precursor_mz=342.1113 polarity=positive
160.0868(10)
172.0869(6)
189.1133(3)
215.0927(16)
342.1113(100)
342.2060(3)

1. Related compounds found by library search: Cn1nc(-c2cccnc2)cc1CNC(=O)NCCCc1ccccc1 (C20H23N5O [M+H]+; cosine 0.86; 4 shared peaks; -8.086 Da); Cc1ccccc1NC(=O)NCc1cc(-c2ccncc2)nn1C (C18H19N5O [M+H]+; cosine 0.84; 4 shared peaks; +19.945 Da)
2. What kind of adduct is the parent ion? [M+H]+
3. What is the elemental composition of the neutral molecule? C17H16ClN5O
4. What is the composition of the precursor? C17H17ClN5O+
5. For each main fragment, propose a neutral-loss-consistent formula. 215.0927 C11H11N4O+; 172.0869 C10H10N3+; 160.0868 C9H10N3+
6. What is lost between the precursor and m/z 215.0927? C6H6ClN
7. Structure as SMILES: c1(NC(=O)NCc2cc(-c3ccccn3)nn2C)ccccc1Cl
8. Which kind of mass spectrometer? Orbitrap ID-X
9. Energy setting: 20% (normalized)
